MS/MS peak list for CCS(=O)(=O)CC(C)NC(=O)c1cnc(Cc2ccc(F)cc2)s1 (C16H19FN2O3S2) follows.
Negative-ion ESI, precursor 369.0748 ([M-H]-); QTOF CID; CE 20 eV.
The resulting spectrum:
> 30 %: 369.076 [C16H18FN2O3S2-] 93.002 [C2H5O2S-] 192.029 [C10H7FNS-] 176.039 [C6H10NO3S-]
5–30 %: 107.017 [C3H7O2S-] 261.050 [C13H10FN2OS-]
≤ 5 %: 63.963 [O2S-]
Ion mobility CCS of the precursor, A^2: 190.0
